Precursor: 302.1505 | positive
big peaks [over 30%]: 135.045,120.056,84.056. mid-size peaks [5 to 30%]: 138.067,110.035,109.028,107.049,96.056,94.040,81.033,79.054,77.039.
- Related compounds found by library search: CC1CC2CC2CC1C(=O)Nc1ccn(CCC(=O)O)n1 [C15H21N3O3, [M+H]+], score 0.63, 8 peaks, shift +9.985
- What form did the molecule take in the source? [M+H]+
- Based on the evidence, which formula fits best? C16H19N3O3
- Precursor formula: C16H20N3O3+
- Neutral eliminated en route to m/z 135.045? C8H13N3O
- Does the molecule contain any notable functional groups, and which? amide, benzene ring, pyrazole
- SMILES: CC(C)Cn1nccc1NC(=O)C1COc2ccccc2O1
- Instrument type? Bruker timsTOF Pro 2
- Collision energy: 60 eV
- Collision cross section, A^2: 165.8
